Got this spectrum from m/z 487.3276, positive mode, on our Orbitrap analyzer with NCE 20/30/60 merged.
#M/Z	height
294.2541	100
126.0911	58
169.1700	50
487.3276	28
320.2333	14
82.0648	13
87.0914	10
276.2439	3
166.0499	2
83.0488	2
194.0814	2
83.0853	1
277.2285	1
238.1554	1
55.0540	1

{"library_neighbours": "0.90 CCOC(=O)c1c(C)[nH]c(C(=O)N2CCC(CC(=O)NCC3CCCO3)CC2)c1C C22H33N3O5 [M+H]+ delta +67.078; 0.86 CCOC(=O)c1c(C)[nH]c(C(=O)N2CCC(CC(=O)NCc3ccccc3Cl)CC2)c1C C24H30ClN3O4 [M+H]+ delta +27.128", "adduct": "[M+H]+", "formula": "C27H42N4O4", "fragments": "320.2333 C18H30N3O2+, 294.2541 C17H32N3O+, 169.1700 C10H21N2+, 126.0911 C7H12NO+, 82.0648 C5H8N+", "rdbe": "9", "smiles": "CCOC(=O)c1c(C)[nH]c(C(=O)N2CCC(CC(=O)N3CCN(C4CCCCC4)CC3)CC2)c1C"}
